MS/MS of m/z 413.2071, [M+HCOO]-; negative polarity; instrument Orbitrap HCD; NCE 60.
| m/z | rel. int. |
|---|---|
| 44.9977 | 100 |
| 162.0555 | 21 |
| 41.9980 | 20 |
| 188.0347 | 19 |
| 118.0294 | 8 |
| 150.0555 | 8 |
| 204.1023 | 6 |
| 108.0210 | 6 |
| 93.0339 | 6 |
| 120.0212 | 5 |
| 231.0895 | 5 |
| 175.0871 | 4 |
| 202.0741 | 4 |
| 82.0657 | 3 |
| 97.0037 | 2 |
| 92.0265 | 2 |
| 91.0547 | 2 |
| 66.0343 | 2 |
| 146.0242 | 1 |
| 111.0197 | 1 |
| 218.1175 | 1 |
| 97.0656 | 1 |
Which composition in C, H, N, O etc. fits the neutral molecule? C22H28N2O3
Report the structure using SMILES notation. COc1ccc(C(=O)NC(CC(C)C)C(=O)NCc2ccc(C)cc2)cc1
